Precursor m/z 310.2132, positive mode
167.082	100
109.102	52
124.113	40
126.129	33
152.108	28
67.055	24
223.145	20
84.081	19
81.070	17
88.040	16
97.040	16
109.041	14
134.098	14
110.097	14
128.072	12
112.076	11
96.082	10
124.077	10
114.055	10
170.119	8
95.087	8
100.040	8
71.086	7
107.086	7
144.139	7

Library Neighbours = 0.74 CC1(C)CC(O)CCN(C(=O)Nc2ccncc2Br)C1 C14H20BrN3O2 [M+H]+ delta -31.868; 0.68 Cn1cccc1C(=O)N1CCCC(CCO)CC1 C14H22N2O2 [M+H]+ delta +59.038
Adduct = [M+H]+
Formula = C16H27N3O3
Rdbe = 5
Groups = alcohol; urea
Smiles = CCCc1ncc(CNC(=O)N2CCC(O)CC(C)(C)C2)o1
Instrument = Bruker timsTOF Pro 2
Collision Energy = 40 eV
Ccs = 181.1
